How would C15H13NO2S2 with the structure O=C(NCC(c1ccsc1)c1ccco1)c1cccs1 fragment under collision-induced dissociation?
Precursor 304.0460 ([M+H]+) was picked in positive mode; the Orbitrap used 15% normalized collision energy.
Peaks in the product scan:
109.0104(5)|110.9896(9)|128.0161(29)|140.0162(2)|177.0366(100)|
236.0199(3)
